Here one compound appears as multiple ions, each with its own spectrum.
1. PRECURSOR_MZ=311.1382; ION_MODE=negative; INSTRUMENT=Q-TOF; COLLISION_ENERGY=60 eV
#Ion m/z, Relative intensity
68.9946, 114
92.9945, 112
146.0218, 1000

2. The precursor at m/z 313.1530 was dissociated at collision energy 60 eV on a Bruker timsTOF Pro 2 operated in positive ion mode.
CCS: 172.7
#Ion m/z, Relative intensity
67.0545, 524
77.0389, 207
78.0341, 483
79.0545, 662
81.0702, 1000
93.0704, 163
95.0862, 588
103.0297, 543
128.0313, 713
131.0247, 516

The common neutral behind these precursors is 312.1455 from 311.1382 as [M-H]-; 312.1457 from 313.1530 as [M+H]+.
FORMULA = C16H19F3N2O
FRAGMENTS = from the [M-H]- precursor, 146.0218 C6H3F3N-, 68.9946 CF3-
SMILES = O=C(NCCC1CC2CCC1C2)c1cccnc1C(F)(F)F
